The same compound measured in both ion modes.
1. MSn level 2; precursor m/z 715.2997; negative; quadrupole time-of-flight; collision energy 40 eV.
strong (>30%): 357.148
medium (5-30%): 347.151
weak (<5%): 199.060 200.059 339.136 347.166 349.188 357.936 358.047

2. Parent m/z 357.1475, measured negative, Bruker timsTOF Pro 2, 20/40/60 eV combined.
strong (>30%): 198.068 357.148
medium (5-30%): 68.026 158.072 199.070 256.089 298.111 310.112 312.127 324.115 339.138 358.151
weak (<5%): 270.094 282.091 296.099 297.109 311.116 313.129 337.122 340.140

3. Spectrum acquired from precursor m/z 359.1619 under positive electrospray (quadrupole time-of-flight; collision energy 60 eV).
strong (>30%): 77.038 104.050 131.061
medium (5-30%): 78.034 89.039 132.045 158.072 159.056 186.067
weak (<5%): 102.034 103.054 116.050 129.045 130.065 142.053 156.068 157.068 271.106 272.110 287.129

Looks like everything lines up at 358.1535 from 715.2997 as [2M-H]-, 358.1548 from 357.1475 as [M-H]-, 358.1546 from 359.1619 as [M+H]+ neutral.
{"formula": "C20H18N6O", "fragments": "from the [M-H]- precursor, 339.138 C20H15N6-, 324.115 C19H12N6-, 198.068 C11H8N3O-, 158.072 C9H8N3-, 68.026 C2H2N3-", "smiles": "Cc1c[nH]c(-c2ccccc2NC(=O)c2ccc(-n3cncn3)c(C)c2)n1", "name": "3-methyl-N-[2-(4-methyl-1H-imidazol-2-yl)phenyl]-4-(1H-1,2,4-triazol-1-yl)benzamide"}
